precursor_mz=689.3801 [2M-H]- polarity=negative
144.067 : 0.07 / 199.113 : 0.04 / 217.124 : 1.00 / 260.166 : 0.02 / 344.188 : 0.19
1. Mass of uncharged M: 345.1940
2. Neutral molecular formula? C20H27NO4
3. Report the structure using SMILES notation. O=C(O)CC1CN(C(=O)CC2CCC(c3ccccc3)CC2)CCO1
4. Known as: 2-{4-[2-(4-phenylcyclohexyl)acetyl]morpholin-2-yl}acetic acid
5. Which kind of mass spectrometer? Bruker timsTOF Pro 2
6. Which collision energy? 60 eV
7. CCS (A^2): 260.8
